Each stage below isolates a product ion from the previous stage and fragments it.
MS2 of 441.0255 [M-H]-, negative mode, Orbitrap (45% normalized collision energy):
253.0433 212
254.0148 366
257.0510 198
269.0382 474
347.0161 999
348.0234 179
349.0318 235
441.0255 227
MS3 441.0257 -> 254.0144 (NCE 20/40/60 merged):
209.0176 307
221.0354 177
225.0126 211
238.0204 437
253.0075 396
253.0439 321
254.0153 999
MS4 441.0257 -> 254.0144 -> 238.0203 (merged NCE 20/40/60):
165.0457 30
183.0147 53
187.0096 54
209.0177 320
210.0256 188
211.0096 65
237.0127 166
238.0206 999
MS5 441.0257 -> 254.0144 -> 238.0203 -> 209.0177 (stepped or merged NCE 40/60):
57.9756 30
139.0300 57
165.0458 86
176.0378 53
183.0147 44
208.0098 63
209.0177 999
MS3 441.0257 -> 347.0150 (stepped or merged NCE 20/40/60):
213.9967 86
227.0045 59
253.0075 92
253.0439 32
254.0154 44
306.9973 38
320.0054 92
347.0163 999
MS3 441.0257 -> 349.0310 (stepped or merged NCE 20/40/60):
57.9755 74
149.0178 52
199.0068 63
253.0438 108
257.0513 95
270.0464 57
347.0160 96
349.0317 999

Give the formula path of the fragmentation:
C17H17N2O6S3- -(C2H6O2S)-> C15H11N2O4S2-
C17H17N2O6S3- -(C2H4O2S)-> C15H13N2O4S2-
Determine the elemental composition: C17H18N2O6S3
Assigned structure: c1(S(=O)(=O)CC)nc2ccc(NS(=O)(=O)c3cc(OC)ccc3OC)cc2s1
Chemical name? N-[2-(ETHANESULFONYL)-1,3-BENZOTHIAZOL-6-YL]-2,5-DIMETHOXYBENZENE-1-SULFONAMIDE
